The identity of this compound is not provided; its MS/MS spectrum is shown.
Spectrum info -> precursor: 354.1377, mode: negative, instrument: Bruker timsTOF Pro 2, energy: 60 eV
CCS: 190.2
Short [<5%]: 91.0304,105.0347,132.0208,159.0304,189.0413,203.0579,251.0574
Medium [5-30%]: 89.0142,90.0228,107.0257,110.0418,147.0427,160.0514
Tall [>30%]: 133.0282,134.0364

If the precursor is [M-H]-, then M = 354.1377 + 1.0073 = 355.1450 Da.
Mass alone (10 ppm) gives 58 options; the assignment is C18H18FN5O2, error +1.5 ppm, RDBE 12.
Fragment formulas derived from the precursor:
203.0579 C9H7N4O2-, loss of C9H10FN
189.0413 C8H5N4O2-, loss of C10H12FN
159.0304 C7H3N4O-, loss of C11H14FNO
134.0364 C6H4N3O-, loss of C12H13FN2O
132.0208 C6H2N3O-, loss of C12H15FN2O
110.0418 C6H5FN-, loss of C12H12N4O2
The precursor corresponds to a C18H18FN5O2 species with structure c1(F)ccccc1N1CCN(C(=O)c2ccc3[nH]c(=O)[nH]c3n2)CC1C.
